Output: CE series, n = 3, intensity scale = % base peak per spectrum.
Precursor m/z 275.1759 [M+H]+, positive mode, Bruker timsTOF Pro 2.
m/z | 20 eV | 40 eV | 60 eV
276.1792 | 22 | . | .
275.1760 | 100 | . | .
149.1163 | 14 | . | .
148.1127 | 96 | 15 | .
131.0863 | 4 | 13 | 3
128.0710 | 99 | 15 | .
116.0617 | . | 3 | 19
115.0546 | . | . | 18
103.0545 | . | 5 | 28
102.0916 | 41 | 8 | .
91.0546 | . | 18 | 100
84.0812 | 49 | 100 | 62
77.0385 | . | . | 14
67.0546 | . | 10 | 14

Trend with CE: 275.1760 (C16H23N2O2+) dominant early, 91.0546 (C7H7+) dominant late.
Fragments	148.1127 C10H14N+, 131.0863 C10H11+, 128.0710 C6H10NO2+, 116.0617 C9H8+, 115.0546 C9H7+, 103.0545 C8H7+, 102.0916 C5H12NO+, 91.0546 C7H7+
Formula	C16H22N2O2
Smiles	C1(CNC(=O)N2CCCC(O)C2)(c2ccccc2)CC1
